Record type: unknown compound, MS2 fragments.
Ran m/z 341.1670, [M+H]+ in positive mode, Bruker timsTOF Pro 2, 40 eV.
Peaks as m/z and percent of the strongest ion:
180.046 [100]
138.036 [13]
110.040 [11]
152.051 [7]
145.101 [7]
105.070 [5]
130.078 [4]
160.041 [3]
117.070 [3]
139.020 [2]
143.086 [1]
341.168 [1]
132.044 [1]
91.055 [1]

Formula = C20H21FN2O2
Smiles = CC(=O)Nc1cc(C(=O)N2CCC(c3ccccc3C)C2)ccc1F
